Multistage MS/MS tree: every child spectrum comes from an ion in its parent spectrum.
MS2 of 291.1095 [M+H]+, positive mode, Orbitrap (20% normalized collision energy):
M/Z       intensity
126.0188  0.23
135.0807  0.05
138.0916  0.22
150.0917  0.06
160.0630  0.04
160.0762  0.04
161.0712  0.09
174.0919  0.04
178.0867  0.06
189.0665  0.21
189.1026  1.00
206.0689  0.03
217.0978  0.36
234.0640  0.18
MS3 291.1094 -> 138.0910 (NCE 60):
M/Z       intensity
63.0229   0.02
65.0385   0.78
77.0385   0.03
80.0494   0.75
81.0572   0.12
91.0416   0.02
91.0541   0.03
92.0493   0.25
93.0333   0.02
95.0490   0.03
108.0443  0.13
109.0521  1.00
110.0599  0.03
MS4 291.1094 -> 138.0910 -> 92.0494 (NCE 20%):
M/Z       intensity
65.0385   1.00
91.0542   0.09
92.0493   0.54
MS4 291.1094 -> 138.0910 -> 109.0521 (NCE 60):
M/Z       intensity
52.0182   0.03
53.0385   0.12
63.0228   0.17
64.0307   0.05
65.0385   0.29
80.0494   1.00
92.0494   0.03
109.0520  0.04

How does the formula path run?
C13H15N4O4+ -(C5H3N3O3)-> C8H12NO+ -(C2H6O)-> C6H6N+
C13H15N4O4+ -(C5H3N3O3)-> C8H12NO+ -(C2H5)-> C6H7NO+
FORMULA: C13H14N4O4
SMILES: CCOc1ccccc1NC(=O)c1cn(CC(=O)O)nn1
